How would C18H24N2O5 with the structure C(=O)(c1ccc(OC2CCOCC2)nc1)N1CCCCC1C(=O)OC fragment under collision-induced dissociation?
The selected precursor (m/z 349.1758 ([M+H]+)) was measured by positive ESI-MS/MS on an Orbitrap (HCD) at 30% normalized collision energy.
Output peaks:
s, > 30 %: 265.1187 [C13H17N2O4+]
m, 5–30 %: 67.0540 [C5H7+] 122.0234 [C6H4NO2+] 144.1017 [C7H14NO2+] 205.0972 [C11H13N2O2+] 206.0813 [C11H12NO3+]
w, ≤ 5 %: 43.0178 [C2H3O+] 57.0697 [C4H9+] 84.0805 [C5H10N+] 85.0645 [C5H9O+] 142.0861 [C7H12NO2+]
